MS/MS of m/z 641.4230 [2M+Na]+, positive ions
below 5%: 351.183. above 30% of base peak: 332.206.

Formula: C15H27N5O2
Instrument: Bruker timsTOF Pro 2
Collision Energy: 20 eV
Ccs: 251.2
